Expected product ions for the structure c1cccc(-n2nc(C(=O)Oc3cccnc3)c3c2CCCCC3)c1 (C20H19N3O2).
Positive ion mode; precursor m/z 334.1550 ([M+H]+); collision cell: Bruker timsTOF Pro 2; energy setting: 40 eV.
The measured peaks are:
mass=182.084;height=2
mass=183.093;height=3
mass=195.092;height=6
mass=196.100;height=4
mass=209.108;height=2
mass=211.124;height=13
mass=239.118;height=100
CCS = 189.7
